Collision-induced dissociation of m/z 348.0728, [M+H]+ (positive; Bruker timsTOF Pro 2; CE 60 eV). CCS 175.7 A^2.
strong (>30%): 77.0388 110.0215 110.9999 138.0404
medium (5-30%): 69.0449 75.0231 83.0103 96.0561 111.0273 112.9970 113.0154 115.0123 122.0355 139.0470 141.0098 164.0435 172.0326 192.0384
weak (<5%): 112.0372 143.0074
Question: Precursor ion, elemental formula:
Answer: C14H14ClF3N3O2+
Question: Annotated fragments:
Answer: 141.0098 C7H6ClO+, 113.0154 C6H6Cl+, 77.0388 C6H5+
Question: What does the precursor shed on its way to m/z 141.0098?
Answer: C7H8F3N3O
Question: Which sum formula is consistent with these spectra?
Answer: C14H13ClF3N3O2
Question: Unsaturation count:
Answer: 8
Question: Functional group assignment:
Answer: amide; benzene ring; pyrazole; trifluoromethyl; aryl chloride
Question: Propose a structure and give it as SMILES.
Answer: O=C(CCOc1ccccc1Cl)Nc1cnn(CC(F)(F)F)c1
Question: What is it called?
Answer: 3-(2-chlorophenoxy)-N-[1-(2,2,2-trifluoroethyl)-1H-pyrazol-4-yl]propanamide
